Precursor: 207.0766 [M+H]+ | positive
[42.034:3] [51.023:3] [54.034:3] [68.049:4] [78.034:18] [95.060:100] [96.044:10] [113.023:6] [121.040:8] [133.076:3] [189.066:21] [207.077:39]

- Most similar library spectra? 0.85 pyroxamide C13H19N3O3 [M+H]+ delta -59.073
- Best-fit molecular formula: C10H10N2O3
- Identify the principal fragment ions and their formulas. 189.066 C10H9N2O2+, 133.076 C8H9N2+, 121.040 C6H5N2O+, 113.023 C5H5O3+, 96.044 C5H6NO+, 95.060 C5H7N2+, 78.034 C5H4N+, 68.049 C4H6N+
- From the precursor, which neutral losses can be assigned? H2O (water) to 189.066
- Structural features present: carboxylic acid, amide, pyridine
- Candidate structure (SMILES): OC(=O)C1CC1C(=O)Nc1ccncc1
- What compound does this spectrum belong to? rac-(1r,2s)-2-[(pyridin-4-yl)carbamoyl]cyclopropane-1-carboxylic acid
- Instrument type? Orbitrap ID-X, MSn scans merged into one pseudo-MS2
- CE: stepped or merged NCE 20/30/40/60
